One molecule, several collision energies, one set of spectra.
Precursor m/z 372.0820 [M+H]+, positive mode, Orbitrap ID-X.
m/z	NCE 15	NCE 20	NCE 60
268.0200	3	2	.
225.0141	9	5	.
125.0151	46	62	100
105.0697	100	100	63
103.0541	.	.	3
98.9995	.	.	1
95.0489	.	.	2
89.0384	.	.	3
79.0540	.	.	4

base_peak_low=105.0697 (C8H9+); base_peak_high=125.0151 (C7H6Cl+)
Can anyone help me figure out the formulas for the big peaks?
125.0151 C7H6Cl+; 105.0697 C8H9+
Determine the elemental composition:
C20H18ClNO2S
Predicted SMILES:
CC(NC(=O)c1sccc1OCc1ccc(Cl)cc1)c1ccccc1
